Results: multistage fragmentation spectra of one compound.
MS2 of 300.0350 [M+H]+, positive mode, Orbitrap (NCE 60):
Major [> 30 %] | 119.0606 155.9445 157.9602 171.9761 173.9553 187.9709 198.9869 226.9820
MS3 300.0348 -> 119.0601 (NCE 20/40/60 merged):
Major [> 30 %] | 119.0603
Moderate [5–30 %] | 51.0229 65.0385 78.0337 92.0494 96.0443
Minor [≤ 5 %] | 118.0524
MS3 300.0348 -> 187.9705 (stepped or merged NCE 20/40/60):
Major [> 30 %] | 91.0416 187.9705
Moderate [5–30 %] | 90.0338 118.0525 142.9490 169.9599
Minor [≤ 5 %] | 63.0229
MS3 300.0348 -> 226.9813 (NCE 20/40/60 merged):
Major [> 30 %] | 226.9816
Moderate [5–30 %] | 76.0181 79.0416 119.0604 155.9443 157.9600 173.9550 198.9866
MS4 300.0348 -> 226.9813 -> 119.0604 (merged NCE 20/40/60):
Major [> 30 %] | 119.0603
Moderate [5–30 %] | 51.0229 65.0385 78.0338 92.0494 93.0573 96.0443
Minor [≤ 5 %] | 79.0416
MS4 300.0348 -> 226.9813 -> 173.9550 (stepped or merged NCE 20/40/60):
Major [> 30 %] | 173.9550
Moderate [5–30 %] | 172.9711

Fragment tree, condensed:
C11H15BrN3O2+ -(C4H8BrNO2)-> C7H7N2+
C11H15BrN3O2+ -(C3H7NO)-> C8H8BrN2O+ -(CHBrO)-> C7H7N2+
C11H15BrN3O2+ -(C3H7NO)-> C8H8BrN2O+ -(C3H3N)-> C5H5BrNO+
Formula	C11H14BrN3O2
Smiles	CN(C)c1ncc(Br)cc1C(=O)N1CC(O)C1
